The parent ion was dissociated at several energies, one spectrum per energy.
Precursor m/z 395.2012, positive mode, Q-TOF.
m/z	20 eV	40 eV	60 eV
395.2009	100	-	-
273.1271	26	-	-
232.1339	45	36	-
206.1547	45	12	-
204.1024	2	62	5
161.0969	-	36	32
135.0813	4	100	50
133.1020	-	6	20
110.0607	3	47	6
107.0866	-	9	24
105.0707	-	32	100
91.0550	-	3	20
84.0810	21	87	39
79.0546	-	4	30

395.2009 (C20H31N2O4S+) rules the low-energy spectrum, and 105.0707 (C8H9+) rules the high-energy one.
What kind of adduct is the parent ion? [M+H]+. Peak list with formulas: 232.1339 C14H18NO2+; 206.1547 C13H20NO+; 204.1024 C12H14NO2+; 161.0969 C11H13O+; 135.0813 C9H11O+; 133.1020 C10H13+; 110.0607 C6H8NO+; 107.0866 C8H11+. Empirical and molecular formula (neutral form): C20H30N2O4S. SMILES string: C1CC1(CNC(=O)N1CCC(Oc2ccc(C)c(C)c2)CC1)CS(C)(=O)=O.
